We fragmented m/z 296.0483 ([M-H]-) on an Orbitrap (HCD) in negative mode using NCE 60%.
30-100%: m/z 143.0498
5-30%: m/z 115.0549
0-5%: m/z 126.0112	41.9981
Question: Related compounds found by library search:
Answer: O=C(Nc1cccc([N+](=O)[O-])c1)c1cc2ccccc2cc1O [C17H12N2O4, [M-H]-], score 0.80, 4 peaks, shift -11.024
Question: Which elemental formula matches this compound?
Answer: C17H12ClNO2
Question: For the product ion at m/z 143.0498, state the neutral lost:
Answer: C7H4ClNO
Question: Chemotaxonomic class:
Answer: Benzenoids > Naphthalenes > Naphthalenecarboxylic acids and derivatives
Question: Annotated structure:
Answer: c1c(C(=O)Nc2ccc(Cl)cc2)c(O)cc2ccccc12
